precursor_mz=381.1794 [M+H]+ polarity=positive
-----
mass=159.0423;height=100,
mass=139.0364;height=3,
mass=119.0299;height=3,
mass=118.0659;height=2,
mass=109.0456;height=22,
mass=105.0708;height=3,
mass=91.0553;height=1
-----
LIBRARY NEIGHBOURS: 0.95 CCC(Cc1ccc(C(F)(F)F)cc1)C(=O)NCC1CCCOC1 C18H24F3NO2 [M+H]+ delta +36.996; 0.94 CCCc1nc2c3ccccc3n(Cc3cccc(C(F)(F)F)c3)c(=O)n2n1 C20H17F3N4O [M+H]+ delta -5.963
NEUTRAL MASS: 380.1712
CANDIDATE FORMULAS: C12H25ClF4N6O (+1.8 ppm), C20H23F3N2O2 (+2.5 ppm), C17H27ClF6 (+4.1 ppm), C18H31ClFO3P (+10.0 ppm); 86 CHNOPSFCl formulas within 10 ppm
FORMULA: C20H23F3N2O2
GROUPS: urea, benzene ring, trifluoromethyl
SMILES: CCOCc1ccccc1CNC(=O)N(C)Cc1ccc(C(F)(F)F)cc1
INSTRUMENT: Bruker timsTOF Pro 2
COLLISION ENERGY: 60 eV
CCS: 184.8
